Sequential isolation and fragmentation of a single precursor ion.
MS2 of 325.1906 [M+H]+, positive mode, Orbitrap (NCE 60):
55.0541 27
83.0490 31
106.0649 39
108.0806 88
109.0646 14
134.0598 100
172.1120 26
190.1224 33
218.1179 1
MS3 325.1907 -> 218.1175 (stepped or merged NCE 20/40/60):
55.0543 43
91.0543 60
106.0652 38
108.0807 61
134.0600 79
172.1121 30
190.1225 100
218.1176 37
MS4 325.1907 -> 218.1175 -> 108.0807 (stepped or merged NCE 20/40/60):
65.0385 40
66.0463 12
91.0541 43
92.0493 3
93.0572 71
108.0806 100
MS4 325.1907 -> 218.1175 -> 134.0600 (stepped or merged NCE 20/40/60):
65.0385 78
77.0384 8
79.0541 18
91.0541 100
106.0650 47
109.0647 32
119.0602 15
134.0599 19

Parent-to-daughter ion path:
C20H25N2O2+ -(C7H9N)-> C13H16NO2+ -(C6H6O2)-> C7H10N+
C20H25N2O2+ -(C7H9N)-> C13H16NO2+ -(C5H8O)-> C8H8NO+
Formula: C20H24N2O2
Name: N,N'-bis(3-methylphenyl)hexanediamide
Smiles: C(=O)(CCCCC(=O)Nc1cccc(C)c1)Nc1cccc(C)c1
